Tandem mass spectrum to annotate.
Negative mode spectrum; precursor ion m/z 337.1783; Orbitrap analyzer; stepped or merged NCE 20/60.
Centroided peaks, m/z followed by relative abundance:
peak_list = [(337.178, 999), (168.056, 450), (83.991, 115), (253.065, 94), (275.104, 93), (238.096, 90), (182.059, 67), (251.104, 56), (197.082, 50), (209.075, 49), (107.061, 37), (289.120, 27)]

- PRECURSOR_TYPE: [M-H]-
- What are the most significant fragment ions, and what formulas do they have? 275.104 C15H11N6-; 251.104 C13H11N6-
- Which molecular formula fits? C18H22N6O
- Deduced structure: COC1CCN(c2nnc(-c3cc(-c4ccccc4)n[nH]3)n2C)CC1
- Title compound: 4-methoxy-1-[4-methyl-5-(3-phenyl-1H-pyrazol-5-yl)-4H-1,2,4-triazol-3-yl]piperidine
